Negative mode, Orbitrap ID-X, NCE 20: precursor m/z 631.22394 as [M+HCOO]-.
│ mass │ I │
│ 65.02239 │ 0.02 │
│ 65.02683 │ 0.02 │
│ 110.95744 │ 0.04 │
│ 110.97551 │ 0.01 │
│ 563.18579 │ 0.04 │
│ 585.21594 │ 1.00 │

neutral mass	586.2250
formula	C32H34N4O5S
neutral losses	CH2O2 (formic acid from the adduct) to 585.21594
groups	amide; methoxy; aniline nitrogen; sulfonamide; benzene ring
smiles	COc1ccc(-c2cccc(C(=O)N(C)C)c2)cc1S(=O)(=O)Nc1cccc(NCCNC(=O)c2cccc(C)c2)c1
name	Orexin 2 Receptor Agonist
